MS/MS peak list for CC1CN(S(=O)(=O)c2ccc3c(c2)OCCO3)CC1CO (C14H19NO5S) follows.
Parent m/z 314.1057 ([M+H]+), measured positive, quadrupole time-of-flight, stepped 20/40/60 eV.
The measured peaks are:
> 314.1066 72%
> 296.0956 15%
> 199.0067 57%
> 151.0394 17%
> 135.0447 100%
> 114.0920 15%
> 107.0133 87%
CCS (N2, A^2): 166.9
